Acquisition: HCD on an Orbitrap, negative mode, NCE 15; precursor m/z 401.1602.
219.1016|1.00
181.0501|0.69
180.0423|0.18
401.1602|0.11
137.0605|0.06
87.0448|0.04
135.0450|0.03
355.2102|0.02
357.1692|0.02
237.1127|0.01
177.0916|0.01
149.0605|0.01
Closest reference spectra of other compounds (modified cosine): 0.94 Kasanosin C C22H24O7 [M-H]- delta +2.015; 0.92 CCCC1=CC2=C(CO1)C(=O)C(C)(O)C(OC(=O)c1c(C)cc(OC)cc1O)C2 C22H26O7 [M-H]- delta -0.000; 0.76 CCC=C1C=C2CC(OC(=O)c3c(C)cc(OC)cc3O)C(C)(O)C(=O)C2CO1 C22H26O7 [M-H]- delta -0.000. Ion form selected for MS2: [M-H]-. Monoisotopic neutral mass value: 402.1679. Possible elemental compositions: C18H30F4OS2 (+0.1 ppm), C22H26O7 (-0.9 ppm), C14H24FN8O3P (-4.5 ppm); 63 CHNOPSFCl formulas within 5 ppm. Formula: C22H26O7. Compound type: Organoheterocyclic compounds > Azaphilones. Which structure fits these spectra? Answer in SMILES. CCCC1=CC2=C(CO1)C(=O)C(C)(OC(=O)c1c(C)cc(OC)cc1O)C(O)C2.
